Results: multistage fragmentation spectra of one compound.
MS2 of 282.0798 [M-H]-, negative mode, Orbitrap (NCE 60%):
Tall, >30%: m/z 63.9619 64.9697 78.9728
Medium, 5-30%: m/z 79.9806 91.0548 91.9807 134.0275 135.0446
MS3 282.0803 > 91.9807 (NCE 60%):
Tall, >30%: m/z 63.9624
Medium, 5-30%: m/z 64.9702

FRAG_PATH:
C13H16NO4S- -(C12H14O2)-> CH2NO2S-
{"formula": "C13H17NO4S", "smiles": "C1(CS(=O)(=O)NCCc2cccc(C(=O)O)c2)CC1"}
